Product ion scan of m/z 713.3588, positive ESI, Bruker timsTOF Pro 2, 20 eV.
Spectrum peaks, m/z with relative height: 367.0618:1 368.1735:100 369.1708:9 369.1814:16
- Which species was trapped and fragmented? [2M+Na]+
- State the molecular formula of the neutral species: C19H24FN3O2
